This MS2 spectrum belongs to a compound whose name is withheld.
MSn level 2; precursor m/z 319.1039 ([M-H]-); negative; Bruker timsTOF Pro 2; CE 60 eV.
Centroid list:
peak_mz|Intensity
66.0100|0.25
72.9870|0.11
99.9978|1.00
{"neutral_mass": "320.1107", "precursor_ion": "C15H16FN4OS-", "fragments": "99.9978 C2H2N3S-", "formula": "C15H17FN4OS", "rdbe": "9", "groups": "urea, benzene ring, aryl fluoride", "smiles": "O=C(NCC1(c2ccc(F)cc2)CCCC1)Nc1nncs1"}
